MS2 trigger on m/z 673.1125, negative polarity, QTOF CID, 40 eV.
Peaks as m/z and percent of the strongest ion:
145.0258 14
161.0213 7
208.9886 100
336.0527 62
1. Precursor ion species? [2M-H]-
2. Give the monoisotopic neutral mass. 337.0596
3. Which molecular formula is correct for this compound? C13H14F3NO4S
